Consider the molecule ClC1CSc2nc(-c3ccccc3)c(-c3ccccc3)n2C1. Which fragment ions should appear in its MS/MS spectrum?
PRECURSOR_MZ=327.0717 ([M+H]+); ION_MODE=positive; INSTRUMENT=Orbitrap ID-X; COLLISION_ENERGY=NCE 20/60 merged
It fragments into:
BIG PEAKS, above 30% of base peak: 327.0713 / 193.0886
MID-SIZE PEAKS, 5-30%: 291.0956 / 277.0798 / 265.0798 / 258.1153 / 257.1077 / 252.0718 / 232.0238 / 221.1076 / 141.0257
